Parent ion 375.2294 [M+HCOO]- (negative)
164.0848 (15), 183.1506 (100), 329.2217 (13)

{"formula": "C20H30N2O2", "smiles": "CCCC(=O)NCC1CCCN(C(=O)C(CC)c2ccccc2)C1", "instrument": "Bruker timsTOF Pro 2", "collision_energy": "40 eV", "ccs": "191.8"}
